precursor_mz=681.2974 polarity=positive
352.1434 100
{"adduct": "[2M+Na]+", "neutral_mass": "329.1540", "formula": "C18H20FN3O2", "instrument": "Bruker timsTOF Pro 2", "collision_energy": "20 eV", "ccs": "253.0"}
